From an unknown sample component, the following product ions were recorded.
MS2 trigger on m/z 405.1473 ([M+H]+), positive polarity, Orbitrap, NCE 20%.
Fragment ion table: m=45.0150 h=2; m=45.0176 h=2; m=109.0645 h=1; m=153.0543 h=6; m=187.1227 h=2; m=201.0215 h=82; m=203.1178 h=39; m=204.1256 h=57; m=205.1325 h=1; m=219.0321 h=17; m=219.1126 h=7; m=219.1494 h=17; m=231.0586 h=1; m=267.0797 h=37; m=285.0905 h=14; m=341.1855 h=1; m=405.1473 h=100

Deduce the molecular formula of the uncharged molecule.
C20H24N2O5S
Give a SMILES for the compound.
COc1ccc(S(=O)(=O)Nc2ccc(C)c(N3CCCCC3=O)c2)c(OC)c1
